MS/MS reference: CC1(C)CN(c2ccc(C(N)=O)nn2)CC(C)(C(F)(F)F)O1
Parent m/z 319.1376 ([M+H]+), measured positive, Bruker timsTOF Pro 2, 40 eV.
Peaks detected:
m/z RelativeIntensity
79.031 8
134.037 10
138.053 12
148.087 9
149.072 7
151.062 49
162.103 24
164.062 45
165.058 9
177.078 40
191.093 30
205.059 8
206.116 16
227.074 23
247.081 23
248.066 40
274.107 21
302.113 11
303.108 10
319.138 100
